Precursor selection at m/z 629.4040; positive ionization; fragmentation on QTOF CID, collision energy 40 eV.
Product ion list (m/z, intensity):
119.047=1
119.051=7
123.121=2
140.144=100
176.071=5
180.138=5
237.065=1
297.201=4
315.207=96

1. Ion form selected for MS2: [2M+H]+
2. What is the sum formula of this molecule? C19H26N2O2
3. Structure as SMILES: Cc1ccccc1C(=O)NCC(=O)N1CCC2(CCC(C)C2)C1
